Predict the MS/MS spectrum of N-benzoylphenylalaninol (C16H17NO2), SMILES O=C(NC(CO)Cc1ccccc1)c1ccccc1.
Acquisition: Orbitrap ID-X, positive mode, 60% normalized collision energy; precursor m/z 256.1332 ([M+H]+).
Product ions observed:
mz,intensity,formula
105.0333,999,C7H5O+
95.0489,502,
91.0540,398,C7H7+
77.0383,269,C6H5+
117.0697,133,C9H9+
115.0541,90,C9H7+
53.0384,66,
51.0228,21,
